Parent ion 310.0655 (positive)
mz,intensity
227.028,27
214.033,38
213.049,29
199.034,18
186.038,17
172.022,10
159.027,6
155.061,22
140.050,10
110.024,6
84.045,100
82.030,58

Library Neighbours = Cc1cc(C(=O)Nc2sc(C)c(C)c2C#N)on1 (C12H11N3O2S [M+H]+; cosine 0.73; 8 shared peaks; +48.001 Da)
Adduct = [M+H]+
Formula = C16H11N3O2S
Precursor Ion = C16H12N3O2S+
Smiles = Cc1cc(C(=O)Nc2sc(-c3ccccc3)cc2C#N)on1
Instrument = Bruker timsTOF Pro 2
Collision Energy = 40 eV
Ccs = 173.4
